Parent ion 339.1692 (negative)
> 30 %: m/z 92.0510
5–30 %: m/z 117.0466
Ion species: [M-H]-
Which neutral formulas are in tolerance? C13H29FN4OS2 (-0.6 ppm), C16H20N8O (+1.4 ppm), C16H28N4S2 (+2.8 ppm), C10H22F2N8O3 (-5.3 ppm), C18H29ClN2S (+7.3 ppm); 41 CHNOPSFCl formulas within 10 ppm
Empirical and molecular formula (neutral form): C16H20N8O
Proposed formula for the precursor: C16H19N8O-
Which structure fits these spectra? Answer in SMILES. n1nnn(-c2ccccc2)c1C(C)NC(=O)NCCCn1cccn1
Name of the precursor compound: 1-[1-(1-phenyl-1H-1,2,3,4-tetrazol-5-yl)ethyl]-3-[3-(1H-pyrazol-1-yl)propyl]urea
Which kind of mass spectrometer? Bruker timsTOF Pro 2
Which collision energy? 60 eV
CCS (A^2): 181.1
